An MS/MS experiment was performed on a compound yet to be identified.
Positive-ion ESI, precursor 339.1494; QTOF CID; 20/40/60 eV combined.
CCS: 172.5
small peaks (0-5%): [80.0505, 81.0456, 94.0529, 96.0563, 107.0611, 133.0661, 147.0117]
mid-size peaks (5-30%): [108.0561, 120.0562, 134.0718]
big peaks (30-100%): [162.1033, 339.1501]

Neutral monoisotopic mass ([M+H]+): 339.1494 - 1.0073 = 338.1421 Da
52 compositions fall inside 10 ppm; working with C15H22N4O3S (+2.5 ppm; RDBE 7).
Taking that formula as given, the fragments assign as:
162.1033 C9H12N3+, loss of C6H11NO3S
134.0718 C7H8N3+, loss of C8H15NO3S
120.0562 C6H6N3+, loss of C9H17NO3S
108.0561 C5H6N3+, loss of C10H17NO3S
81.0456 C4H5N2+, loss of C11H18N2O3S
Fragment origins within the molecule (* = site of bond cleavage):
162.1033 *C1CCCN(c2cccnn2)C1
81.0456 *c1cccnn1
The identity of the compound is CN(C(=O)C1(S(C)(=O)=O)CC1)C1CCCN(c2cccnn2)C1, formula C15H22N4O3S.
